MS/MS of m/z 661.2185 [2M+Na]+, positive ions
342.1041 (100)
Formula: C13H16F3N3O3
Precursor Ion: C26H32F6N6NaO6+
Instrument: Bruker timsTOF Pro 2
Collision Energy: 20 eV
Ccs: 245.3
